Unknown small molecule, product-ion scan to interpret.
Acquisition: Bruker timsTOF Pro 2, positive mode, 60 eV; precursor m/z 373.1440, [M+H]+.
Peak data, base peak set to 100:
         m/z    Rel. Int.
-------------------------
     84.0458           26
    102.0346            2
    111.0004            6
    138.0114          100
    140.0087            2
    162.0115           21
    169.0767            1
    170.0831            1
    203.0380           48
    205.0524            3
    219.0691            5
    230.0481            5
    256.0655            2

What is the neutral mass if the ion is [M+H]+? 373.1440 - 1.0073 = 372.1367 Da.
Of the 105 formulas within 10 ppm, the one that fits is C19H21ClN4O2 (+3.8 ppm, RDBE 11).
How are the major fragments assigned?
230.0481 C12H9ClN3+, loss of C7H13NO2
203.0380 C11H8ClN2+, loss of C8H14N2O2
111.0004 C6H4Cl+, loss of C13H18N4O2
84.0458 C4H6NO+, loss of C15H16ClN3O
Cleaved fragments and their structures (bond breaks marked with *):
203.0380 *c1cc(C)nc(-c2ccc(Cl)cc2)n1
111.0004 *c1ccc(Cl)cc1
This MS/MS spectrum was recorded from Cc1cc(C(=O)NC2CCN(C(C)C)C2=O)nc(-c2ccc(Cl)cc2)n1, which has the formula C19H21ClN4O2.
